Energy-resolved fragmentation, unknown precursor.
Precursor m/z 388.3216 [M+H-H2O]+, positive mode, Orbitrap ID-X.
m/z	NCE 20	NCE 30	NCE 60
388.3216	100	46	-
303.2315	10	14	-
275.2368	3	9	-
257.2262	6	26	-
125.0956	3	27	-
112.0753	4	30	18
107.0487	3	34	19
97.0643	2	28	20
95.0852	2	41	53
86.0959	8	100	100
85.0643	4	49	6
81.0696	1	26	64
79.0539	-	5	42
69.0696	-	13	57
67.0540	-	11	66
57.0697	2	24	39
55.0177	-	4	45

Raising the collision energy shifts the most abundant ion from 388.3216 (C25H42NO2+) to 86.0959 (C5H12N+).
Q: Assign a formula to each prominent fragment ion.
303.2315 C20H31O2+, 257.2262 C19H29+, 125.0956 C8H13O+, 112.0753 C6H10NO+, 107.0487 C7H7O+, 97.0643 C6H9O+, 95.0852 C7H11+, 86.0959 C5H12N+
Neutral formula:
C25H43NO3
What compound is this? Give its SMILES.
CCCCCC=CC(CCCCCCCC=CC=CC(=O)N1CCCCC1)OO
